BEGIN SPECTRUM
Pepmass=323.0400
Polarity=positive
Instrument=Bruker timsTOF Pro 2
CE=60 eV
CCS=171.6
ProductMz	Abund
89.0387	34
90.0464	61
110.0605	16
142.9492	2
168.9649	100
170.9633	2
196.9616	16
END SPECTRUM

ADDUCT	[M+H]+
FORMULA	C14H15BrN2O2
FRAGMENTS	196.9616 C8H6BrO+; 168.9649 C7H6Br+; 110.0605 C6H8NO+; 90.0464 C7H6+; 89.0387 C7H5+
GROUPS	amide, benzene ring, aryl bromide
SMILES	Cc1cc(Br)cc(C(=O)NCc2nc(C)c(C)o2)c1
